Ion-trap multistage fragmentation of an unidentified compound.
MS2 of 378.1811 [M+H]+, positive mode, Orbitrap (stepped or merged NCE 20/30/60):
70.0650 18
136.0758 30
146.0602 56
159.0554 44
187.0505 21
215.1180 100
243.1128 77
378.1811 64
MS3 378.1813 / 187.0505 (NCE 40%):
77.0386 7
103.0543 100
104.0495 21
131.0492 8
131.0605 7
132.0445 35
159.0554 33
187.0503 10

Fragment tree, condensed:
C22H24N3O3+, minus C12H17NO gives C10H7N2O2+
formula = C22H23N3O3
smiles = CC(C)Cn1nc(CC(=O)NCC(=O)c2ccccc2)c2ccccc2c1=O
name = EiM08-38448
